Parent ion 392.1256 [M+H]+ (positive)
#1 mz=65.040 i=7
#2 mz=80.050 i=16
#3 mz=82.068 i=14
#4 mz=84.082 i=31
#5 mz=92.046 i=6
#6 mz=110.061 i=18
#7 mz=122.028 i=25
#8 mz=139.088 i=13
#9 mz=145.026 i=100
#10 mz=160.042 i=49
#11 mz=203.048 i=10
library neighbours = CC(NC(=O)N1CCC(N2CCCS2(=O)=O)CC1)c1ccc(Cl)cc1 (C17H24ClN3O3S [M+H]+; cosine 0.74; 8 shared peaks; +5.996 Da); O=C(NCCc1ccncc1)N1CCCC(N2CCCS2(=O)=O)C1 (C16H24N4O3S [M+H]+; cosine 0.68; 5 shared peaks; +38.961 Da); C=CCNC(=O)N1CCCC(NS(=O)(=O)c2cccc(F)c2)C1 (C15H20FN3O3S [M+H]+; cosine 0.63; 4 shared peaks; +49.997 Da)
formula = C16H20F3N3O3S
diagnostic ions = 84.082 = tetrahydropyridinium (piperidine type)
smiles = O=C(NCc1c(F)cc(F)cc1F)N1CCC(N2CCCS2(=O)=O)CC1
instrument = Bruker timsTOF Pro 2
collision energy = 60 eV
ccs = 177.7
